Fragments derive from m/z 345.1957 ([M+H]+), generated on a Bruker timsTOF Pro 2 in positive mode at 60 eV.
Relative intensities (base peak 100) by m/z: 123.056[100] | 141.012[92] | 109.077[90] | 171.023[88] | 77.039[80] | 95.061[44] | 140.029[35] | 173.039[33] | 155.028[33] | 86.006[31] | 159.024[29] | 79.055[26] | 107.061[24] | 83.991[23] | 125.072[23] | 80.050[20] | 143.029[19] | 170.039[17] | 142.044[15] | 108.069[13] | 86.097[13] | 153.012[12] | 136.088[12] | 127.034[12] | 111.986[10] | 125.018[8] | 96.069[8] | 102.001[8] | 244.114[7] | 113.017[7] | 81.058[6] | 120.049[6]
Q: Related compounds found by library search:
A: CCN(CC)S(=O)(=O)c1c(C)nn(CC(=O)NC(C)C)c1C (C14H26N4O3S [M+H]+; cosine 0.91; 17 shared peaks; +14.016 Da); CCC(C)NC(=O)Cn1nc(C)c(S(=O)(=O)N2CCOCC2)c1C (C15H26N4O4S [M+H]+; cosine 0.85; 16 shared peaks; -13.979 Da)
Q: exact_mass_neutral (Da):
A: 344.1882
Q: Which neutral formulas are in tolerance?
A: C15H28N4O3S (+0.6 ppm), C11H27F2N6O2P (-4.9 ppm), C21H29O2P (-6.1 ppm), C11H30ClN6O2P (+8.1 ppm); 38 CHNOPSFCl formulas within 10 ppm
Q: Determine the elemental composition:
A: C15H28N4O3S
Q: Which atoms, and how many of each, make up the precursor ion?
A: C15H29N4O3S+
Q: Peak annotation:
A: 141.012 C5H5N2OS+, 109.077 C6H9N2+, 95.061 C5H7N2+
Q: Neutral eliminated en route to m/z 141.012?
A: C10H24N2O2
Q: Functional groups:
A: amide; sulfonamide; pyrazole
Q: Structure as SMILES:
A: CCN(CC)S(=O)(=O)c1c(C)nn(CC(=O)NC(C)(C)C)c1C
